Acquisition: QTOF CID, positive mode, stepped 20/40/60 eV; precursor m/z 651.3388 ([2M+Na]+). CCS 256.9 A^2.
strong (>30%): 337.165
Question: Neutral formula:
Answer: C17H22N4O2
